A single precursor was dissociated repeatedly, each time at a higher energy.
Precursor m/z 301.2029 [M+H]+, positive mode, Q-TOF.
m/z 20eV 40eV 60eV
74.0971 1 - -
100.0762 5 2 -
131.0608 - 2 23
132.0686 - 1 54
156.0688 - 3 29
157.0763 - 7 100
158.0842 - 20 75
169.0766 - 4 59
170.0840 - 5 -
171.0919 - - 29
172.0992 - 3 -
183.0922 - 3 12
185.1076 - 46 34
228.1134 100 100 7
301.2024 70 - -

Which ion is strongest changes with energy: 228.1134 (C13H14N3O+) at the low end, 157.0763 (C10H9N2+) at the high end.
fragments	228.1134 C13H14N3O+; 185.1076 C12H13N2+; 183.0922 C12H11N2+; 171.0919 C11H11N2+; 169.0766 C11H9N2+; 158.0842 C10H10N2+; 157.0763 C10H9N2+; 156.0688 C10H8N2+
formula	C17H24N4O
smiles	CC(C)N(C)C(=O)N1CCC(c2nc3ccccc3[nH]2)CC1
